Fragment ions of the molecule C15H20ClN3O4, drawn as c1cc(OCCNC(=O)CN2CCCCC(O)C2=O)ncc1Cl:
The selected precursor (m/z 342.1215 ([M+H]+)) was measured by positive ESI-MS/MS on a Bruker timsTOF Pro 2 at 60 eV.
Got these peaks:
Short [0-5%]: [86.0970 [C5H12N+], 142.0866 [C7H12NO2+], 167.1198 [C9H15N2O+]]
Medium [5-30%]: [67.0553 [C5H7+], 70.0661 [C4H8N+]]
Tall [30-100%]: [85.0656 [C5H9O+], 96.0814 [C6H10N+], 114.0920 [C6H12NO+]]
CCS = 170.2
